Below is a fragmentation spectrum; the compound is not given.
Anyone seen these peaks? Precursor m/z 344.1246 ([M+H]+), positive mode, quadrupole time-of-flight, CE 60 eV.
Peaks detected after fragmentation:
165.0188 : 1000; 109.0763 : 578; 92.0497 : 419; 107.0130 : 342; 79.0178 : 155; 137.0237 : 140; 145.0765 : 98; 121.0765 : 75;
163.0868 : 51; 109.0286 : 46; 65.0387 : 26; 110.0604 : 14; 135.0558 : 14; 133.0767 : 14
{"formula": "C17H17N3O5", "smiles": "Cc1cccc(NC(=O)CCNC(=O)c2cc3c(cc2O)OCO3)n1"}
